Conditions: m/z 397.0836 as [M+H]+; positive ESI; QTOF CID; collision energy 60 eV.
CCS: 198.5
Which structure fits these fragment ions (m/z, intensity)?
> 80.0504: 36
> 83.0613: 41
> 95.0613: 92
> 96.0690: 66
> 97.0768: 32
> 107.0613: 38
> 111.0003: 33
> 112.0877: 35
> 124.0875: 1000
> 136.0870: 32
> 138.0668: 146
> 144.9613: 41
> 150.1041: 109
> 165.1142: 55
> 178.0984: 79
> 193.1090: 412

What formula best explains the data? C17H18Cl2N4O3. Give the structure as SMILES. Cc1cc(N2CCC(NC(=O)COc3cc(Cl)cc(Cl)c3)C2=O)n(C)n1.
